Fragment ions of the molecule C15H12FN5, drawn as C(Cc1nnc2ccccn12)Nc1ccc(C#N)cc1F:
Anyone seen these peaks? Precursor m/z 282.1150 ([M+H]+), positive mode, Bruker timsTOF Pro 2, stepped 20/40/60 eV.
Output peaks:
66.0344 <3> 67.0421 <5> 93.0452 <36> 94.0530 <24> 102.0345 <7>(C7H4N+) 107.0609 <7> 133.0641 <21>(C7H7N3+) 134.0716 <25>(C7H8N3+) 146.0718 <28>(C8H8N3+) 149.0517 <12>(C8H6FN2+) 282.1156 <100>(C15H13FN5+)
